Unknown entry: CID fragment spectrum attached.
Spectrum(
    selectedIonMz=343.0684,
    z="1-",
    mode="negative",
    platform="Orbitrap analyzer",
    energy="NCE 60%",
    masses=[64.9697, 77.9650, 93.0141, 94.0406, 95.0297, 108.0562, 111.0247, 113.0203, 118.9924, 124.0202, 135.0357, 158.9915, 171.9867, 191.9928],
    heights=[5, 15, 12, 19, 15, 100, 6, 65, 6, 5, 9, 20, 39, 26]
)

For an [M-H]- ion, the uncharged species has mass 343.0684 + 1.0073 = 344.0757 Da.
Neutral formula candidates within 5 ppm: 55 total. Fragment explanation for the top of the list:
C13H14F2N4O3S +0.6 ppm, 100%
C10H15F3N4O4S -2.7 ppm, 92%
C8H15ClF2N8OS +3.1 ppm, 92%
Most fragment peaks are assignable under C13H14F2N4O3S, so it is kept (+0.6 ppm, RDBE 8).
Subformula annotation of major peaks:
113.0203 C6H3F2-, loss of C7H10N4O3S
108.0562 C5H6N3-, loss of C8H7F2NO3S
95.0297 C6H4F-, loss of C7H9FN4O3S
94.0406 C4H4N3-, loss of C9H9F2NO3S
77.9650 NO2S-, loss of C13H13F2N3O
Pretty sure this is O=S(=O)(NCC1CCC(c2ncn[nH]2)O1)c1ccc(F)cc1F - formula checks out as C13H14F2N4O3S.
